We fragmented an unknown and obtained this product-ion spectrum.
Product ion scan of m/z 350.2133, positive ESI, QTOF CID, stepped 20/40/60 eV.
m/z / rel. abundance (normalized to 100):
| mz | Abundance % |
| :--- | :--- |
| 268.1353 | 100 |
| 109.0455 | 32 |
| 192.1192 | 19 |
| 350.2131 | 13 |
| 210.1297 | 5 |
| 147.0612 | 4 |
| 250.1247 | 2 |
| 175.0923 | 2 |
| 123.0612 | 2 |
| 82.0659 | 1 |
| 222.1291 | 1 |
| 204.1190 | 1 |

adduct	[M+H]+
formula	C20H28FNO3
smiles	O=C(COC1CCCCC1)N1CCC(CO)(Cc2ccc(F)cc2)C1
